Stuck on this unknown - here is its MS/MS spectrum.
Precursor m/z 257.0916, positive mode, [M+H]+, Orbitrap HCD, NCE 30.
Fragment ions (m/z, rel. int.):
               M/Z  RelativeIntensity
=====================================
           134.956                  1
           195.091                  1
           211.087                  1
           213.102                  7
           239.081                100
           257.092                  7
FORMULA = C14H12N2O3
SMILES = Cc1cccc(C(=O)O)c1NC(=O)c1ccncc1
